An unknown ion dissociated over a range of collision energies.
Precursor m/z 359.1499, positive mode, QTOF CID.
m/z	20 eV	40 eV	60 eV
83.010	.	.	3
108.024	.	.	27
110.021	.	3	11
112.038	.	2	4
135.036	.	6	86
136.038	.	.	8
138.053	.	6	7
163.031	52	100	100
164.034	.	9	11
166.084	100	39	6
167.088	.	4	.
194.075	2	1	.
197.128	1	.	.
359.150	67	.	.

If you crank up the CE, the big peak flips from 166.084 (C7H11F3N+) to 163.031 (C8H4FN2O+).
Fragmented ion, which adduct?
[M+H]+
Determine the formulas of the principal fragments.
166.084 C7H11F3N+; 163.031 C8H4FN2O+; 135.036 C7H4FN2+; 110.021 C3H3F3N+
What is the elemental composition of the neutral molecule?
C16H18F4N4O
Structure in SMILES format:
c12nc[nH]c1ccc(C(=O)N(C)C1CCN(CC(F)(F)F)CC1)c2F
Name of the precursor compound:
4-fluoro-N-methyl-N-[1-(2,2,2-trifluoroethyl)piperidin-4-yl]-1H-1,3-benzodiazole-5-carboxamide
